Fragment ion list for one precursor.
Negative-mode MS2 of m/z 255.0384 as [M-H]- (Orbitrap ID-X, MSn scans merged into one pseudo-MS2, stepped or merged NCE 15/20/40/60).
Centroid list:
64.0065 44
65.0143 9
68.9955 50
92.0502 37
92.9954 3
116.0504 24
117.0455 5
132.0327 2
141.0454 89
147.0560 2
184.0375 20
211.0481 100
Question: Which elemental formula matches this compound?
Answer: C11H7F3N2O2
Question: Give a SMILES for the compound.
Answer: O=C(O)c1cnn(-c2ccccc2)c1C(F)(F)F
Question: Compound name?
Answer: 1-phenyl-5-(trifluoromethyl)-1H-pyrazole-4-carboxylic acid
